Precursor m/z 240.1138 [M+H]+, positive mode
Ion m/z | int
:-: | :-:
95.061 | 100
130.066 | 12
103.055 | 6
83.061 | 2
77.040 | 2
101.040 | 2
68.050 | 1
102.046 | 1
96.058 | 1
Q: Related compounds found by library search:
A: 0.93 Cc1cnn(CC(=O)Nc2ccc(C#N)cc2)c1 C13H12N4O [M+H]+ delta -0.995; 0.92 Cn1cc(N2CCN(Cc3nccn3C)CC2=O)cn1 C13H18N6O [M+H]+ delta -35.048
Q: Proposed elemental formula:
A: C14H13N3O
Q: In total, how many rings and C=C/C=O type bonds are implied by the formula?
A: 10
Q: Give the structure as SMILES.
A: C#Cc1cccc(NC(=O)Cn2cc(C)cn2)c1
Q: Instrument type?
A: Bruker timsTOF Pro 2
Q: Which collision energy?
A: 40 eV
Q: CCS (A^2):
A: 158.7
